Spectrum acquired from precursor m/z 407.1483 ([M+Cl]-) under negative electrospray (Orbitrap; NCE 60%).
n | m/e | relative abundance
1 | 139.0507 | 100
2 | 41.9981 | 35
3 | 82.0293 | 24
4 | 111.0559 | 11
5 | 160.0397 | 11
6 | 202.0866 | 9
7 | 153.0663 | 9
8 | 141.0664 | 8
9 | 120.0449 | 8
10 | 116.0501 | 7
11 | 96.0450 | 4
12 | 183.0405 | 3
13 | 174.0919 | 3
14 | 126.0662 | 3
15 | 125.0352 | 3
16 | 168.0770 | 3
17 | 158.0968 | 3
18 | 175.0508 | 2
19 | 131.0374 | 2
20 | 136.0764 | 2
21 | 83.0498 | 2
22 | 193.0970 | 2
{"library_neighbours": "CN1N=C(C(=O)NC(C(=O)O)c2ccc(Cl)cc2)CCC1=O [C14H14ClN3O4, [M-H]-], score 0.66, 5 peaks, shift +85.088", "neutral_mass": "372.1798", "formula": "C19H24N4O4", "diagnostic_ions": "41.9981 = cyanate", "smiles": "CC(C)C(NC(=O)c1ccccc1)C(=O)NCc1cc(=O)n(C)c(=O)n1C"}
